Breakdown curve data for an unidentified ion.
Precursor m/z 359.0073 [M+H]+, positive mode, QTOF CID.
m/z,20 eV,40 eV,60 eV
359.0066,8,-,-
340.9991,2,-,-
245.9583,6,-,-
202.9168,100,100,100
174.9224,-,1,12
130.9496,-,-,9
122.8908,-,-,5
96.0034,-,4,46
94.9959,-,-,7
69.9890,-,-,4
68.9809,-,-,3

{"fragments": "202.9168 C6H4BrOS+; 174.9224 C5H4BrS+; 96.0034 C5H4S+", "formula": "C13H15BrN2O3S", "smiles": "c1(Br)c(C)csc1C(=O)NC1CC(=O)N(C(C)C)C1=O"}
